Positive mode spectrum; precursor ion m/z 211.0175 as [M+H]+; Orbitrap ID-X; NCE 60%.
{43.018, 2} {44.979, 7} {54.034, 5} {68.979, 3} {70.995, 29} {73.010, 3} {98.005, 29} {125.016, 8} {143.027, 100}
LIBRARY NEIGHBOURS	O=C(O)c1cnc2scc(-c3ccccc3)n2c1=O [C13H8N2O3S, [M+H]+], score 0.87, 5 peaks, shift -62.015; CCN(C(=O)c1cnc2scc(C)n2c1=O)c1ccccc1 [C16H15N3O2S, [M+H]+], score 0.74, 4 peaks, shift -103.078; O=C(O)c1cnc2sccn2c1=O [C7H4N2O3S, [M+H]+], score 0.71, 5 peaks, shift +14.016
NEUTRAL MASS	210.0099
FORMULA	C8H6N2O3S
PRECURSOR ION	C8H7N2O3S+
SMILES	O=C(O)c1cnc2scc(C)n2c1=O
